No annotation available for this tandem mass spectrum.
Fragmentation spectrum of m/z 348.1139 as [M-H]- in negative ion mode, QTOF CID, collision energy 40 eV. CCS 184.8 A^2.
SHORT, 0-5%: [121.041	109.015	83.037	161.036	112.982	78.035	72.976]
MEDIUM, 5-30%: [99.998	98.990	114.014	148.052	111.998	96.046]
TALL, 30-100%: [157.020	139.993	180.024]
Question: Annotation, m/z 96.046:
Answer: C5H6NO-
Question: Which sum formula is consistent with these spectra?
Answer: C15H19N5O3S
Question: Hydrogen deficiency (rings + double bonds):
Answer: 9
Question: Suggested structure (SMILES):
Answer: O=C(CSc1nncn1Cc1ccco1)NC(=O)NC1CCCC1
Question: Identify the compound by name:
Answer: 1-cyclopentyl-3-[2-({4-[(furan-2-yl)methyl]-4H-1,2,4-triazol-3-yl}sulfanyl)acetyl]urea
